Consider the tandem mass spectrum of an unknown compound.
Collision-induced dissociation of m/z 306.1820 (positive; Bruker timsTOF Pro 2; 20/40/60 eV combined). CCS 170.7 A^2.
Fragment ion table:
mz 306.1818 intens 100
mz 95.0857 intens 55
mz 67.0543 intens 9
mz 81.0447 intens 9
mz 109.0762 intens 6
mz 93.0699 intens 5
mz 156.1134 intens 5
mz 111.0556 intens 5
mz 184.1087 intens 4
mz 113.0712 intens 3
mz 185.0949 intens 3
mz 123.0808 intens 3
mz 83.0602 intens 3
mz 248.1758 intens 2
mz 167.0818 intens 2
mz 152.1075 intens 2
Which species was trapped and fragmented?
[M+H]+
Molecular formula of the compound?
C16H23N3O3
Give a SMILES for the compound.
CCc1noc(COC2CN(C(=O)C3CC=CCC3C)C2)n1
